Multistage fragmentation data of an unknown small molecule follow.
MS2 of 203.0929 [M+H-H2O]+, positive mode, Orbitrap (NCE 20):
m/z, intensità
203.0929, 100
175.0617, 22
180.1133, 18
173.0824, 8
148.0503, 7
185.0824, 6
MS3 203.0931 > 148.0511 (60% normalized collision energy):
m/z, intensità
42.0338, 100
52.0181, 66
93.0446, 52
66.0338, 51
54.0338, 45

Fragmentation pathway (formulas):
C10H11N4O+ -(C3H5N)-> C7H6N3O+
Formula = C10H12N4O2
Smiles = CCn1cc(-c2nn(C)cc2C(=O)O)cn1
